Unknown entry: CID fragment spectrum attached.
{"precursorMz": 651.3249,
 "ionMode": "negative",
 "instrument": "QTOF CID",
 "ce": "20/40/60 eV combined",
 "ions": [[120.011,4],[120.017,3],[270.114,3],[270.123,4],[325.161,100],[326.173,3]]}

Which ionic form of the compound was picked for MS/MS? [2M-H]-. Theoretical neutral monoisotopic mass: 326.1664. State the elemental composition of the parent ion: C32H51N4O6S2-. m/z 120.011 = C3H6NO2S-. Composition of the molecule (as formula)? C16H26N2O3S. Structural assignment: O=C(NCCS(=O)(=O)NC1CC1)C12CC3CC(CC(C3)C1)C2.
